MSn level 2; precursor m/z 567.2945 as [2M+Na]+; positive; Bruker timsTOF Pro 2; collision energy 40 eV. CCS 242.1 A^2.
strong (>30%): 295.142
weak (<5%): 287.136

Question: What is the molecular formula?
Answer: C16H20N2O2
Question: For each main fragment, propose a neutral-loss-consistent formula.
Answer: 295.142 C16H20N2NaO2+
